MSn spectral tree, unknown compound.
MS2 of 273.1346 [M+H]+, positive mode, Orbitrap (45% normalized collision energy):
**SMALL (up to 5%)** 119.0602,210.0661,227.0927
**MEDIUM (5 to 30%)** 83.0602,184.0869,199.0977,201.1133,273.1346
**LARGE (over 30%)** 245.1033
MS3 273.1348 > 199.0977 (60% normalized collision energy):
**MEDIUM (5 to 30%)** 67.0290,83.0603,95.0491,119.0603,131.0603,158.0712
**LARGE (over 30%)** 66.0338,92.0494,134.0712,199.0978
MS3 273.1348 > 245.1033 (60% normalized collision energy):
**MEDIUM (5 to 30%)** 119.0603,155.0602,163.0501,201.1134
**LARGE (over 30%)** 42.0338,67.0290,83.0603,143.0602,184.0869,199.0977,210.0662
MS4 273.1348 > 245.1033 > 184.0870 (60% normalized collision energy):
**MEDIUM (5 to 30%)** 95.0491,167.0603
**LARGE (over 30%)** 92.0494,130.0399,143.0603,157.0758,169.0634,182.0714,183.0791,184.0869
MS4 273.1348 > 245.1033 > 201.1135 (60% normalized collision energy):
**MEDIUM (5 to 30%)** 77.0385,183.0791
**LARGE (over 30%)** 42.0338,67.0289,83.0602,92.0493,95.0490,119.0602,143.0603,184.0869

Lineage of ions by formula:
C14H17N4O2+ -(C3H6O2)-> C11H11N4+
C14H17N4O2+ -(C2H4)-> C12H13N4O2+ -(CH3NO2)-> C11H10N3+
C14H17N4O2+ -(C2H4)-> C12H13N4O2+ -(CO2)-> C11H13N4+
Chemical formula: C14H16N4O2
Deduced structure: CCOC(=O)c1ccc(Nc2nc(C)cc(N)n2)cc1
